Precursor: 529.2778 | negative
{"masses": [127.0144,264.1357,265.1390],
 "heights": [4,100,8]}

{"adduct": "[2M-H]-", "neutral_mass": "265.1426", "formula": "C13H19N3O3", "fragments": "264.1357 C13H18N3O3-", "smiles": "O=C(c1cc(=O)[nH][nH]1)N1CCOC2(CCCCC2)C1", "instrument": "Bruker timsTOF Pro 2", "collision_energy": "stepped 20/40/60 eV", "ccs": "240.7"}
